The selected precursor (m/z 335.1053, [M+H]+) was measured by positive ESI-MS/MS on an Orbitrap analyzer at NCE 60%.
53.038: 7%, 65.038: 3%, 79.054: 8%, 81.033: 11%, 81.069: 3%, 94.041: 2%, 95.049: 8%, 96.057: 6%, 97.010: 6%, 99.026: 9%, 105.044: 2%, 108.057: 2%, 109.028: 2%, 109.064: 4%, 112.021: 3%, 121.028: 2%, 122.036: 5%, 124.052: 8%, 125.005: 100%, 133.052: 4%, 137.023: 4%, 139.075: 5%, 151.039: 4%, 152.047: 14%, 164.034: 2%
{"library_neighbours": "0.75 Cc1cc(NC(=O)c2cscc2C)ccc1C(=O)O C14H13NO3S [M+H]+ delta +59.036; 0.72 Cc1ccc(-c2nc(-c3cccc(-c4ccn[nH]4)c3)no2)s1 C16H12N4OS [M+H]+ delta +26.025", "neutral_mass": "334.0987", "candidate_formulas": "C10H19N6O3PS (+1.0 ppm), C9H12F6N6O (+1.0 ppm), C16H18N2O4S (-2.1 ppm), C14H12F2N6O2 (-2.9 ppm); 46 CHNOPSFCl formulas within 5 ppm", "formula": "C16H18N2O4S", "fragments": "152.047 C8H8O3+; 125.005 C6H5OS+; 124.052 C7H8O2+; 99.026 C5H7S+; 97.010 C5H5S+", "smiles": "COc1cc(C=NNC(=O)c2sccc2C)cc(OC)c1OC"}
